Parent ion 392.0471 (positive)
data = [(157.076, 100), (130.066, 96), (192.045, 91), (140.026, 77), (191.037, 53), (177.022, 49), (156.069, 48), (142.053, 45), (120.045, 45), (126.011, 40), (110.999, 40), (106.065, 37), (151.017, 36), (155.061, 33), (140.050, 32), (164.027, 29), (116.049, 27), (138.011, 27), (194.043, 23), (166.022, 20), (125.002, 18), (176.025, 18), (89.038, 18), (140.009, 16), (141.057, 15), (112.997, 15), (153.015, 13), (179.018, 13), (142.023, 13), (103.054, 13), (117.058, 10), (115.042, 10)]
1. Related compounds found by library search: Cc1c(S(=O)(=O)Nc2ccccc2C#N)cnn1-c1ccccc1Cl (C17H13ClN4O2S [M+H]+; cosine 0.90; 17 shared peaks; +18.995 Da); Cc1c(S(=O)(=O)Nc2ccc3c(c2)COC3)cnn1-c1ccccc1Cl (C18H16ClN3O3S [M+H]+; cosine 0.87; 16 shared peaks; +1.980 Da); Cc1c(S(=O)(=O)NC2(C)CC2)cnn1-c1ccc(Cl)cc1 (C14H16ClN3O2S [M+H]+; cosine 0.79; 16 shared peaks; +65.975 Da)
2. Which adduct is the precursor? [M+H]+
3. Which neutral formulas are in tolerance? C17H14ClN3O4S (+1.2 ppm), C15H7F6N3O3 (+1.7 ppm), C8H13ClF3N9S2 (+5.7 ppm), C17H15Cl2N5S (-6.9 ppm), C16H11FN3O6P (+7.3 ppm); 199 CHNOPSFCl formulas within 10 ppm
4. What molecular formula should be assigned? C17H14ClN3O4S
5. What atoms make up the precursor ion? C17H15ClN3O4S+
6. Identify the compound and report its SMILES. c1cccc(Cl)c1-n1ncc(S(=O)(=O)Nc2ccc(C(=O)O)cc2)c1C
7. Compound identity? 4-[1-(2-chlorophenyl)-5-methyl-1H-pyrazole-4-sulfonamido]benzoic acid
8. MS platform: Bruker timsTOF Pro 2
9. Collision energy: 60 eV
10. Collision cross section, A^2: 188.6
